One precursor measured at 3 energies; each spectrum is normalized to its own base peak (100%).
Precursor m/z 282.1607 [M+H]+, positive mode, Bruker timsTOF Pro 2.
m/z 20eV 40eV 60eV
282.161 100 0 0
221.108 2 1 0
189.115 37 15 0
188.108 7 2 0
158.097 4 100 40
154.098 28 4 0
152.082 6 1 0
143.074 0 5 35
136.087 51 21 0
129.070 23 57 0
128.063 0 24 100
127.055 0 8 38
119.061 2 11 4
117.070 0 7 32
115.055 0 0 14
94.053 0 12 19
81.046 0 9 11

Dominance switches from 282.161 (C17H20N3O+) to 128.063 (C10H8+) across the collision energy range.
1. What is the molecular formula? C17H19N3O
2. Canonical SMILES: n1cccnc1CN1CCOC2(CCc3ccccc32)C1
